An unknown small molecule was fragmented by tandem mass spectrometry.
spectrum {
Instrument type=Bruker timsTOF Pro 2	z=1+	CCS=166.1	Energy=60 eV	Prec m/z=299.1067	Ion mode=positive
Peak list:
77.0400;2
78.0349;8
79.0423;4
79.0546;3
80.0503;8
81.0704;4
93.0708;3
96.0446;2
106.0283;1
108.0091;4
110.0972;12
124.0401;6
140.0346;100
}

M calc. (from [M+H]+): 299.1067 - 1.0073 = 298.0994 Da
44 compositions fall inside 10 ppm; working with C13H18N2O4S (+2.3 ppm; RDBE 6).
Candidate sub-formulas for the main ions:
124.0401 C6H6NO2+, loss of C7H13NO2S
110.0972 C7H12N+, loss of C6H7NO4S
108.0091 C5H2NO2+, loss of C8H17NO2S
81.0704 C6H9+, loss of C7H10N2O4S
80.0503 C5H6N+, loss of C8H13NO4S
79.0546 C6H7+, loss of C7H12N2O4S
79.0423 C5H5N+, loss of C8H14NO4S
78.0349 C5H4N+, loss of C8H15NO4S
Fragmentation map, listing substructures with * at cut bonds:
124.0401 *c1cc(C(=O)O)n(C)c1
110.0972 *N1CC2CCCC2C1
108.0091 *c1cc(C(=O)O)n(*)c1
80.0503 *c1cc(*)n(C)c1
Confirmed: Cn1cc(S(=O)(=O)N2CC3CCCC3C2)cc1C(=O)O (C13H18N2O4S).
Configuration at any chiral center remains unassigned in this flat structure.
